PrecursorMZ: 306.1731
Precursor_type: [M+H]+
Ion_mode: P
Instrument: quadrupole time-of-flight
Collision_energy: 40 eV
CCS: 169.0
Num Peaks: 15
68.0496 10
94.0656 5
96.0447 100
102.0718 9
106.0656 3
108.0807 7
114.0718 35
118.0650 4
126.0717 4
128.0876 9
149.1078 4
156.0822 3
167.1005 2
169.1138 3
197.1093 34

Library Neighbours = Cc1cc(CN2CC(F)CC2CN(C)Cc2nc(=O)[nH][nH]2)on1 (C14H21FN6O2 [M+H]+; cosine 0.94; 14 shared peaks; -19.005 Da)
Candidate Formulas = C15H20FN5O (+2.1 ppm), C13H25FN3O2P (-3.3 ppm), C18H19N5 (+5.8 ppm), C14H24FNO5 (+6.5 ppm), C10H23N7O2S (+8.0 ppm); 16 CHNOPSFCl formulas within 10 ppm
Formula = C15H20FN5O
Precursor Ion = C15H21FN5O+
Fragments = 197.1093 C10H14FN2O+; 128.0876 C7H11FN+; 126.0717 C7H9FN+; 114.0718 C6H9FN+; 102.0718 C5H9FN+; 96.0447 C5H6NO+; 94.0656 C6H8N+; 68.0496 C4H6N+
Rdbe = 8
Name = {[(2S,4S)-4-fluoro-1-[(3-methyl-1,2-oxazol-5-yl)methyl]pyrrolidin-2-yl]methyl}[(pyrimidin-5-yl)methyl]amine
Smiles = Cc1cc(CN2CC(F)CC2CNCc2cncnc2)on1
